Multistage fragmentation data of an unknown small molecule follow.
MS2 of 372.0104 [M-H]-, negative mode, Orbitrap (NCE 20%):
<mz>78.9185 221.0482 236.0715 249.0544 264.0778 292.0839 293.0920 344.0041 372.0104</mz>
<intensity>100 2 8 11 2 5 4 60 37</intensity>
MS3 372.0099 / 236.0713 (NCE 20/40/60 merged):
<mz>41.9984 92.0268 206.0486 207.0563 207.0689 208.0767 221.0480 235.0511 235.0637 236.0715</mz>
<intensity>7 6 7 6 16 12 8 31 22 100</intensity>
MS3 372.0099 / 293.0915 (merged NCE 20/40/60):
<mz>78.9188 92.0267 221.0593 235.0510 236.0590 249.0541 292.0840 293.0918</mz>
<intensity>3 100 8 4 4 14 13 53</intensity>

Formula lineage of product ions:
C15H11BrN5O2-, minus Br gives C15H11N5O2-
Top-ranked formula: C15H12BrN5O2
Output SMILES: COc1ccc(Br)c(C(=O)Nc2cccc(-c3nn[nH]n3)c2)c1
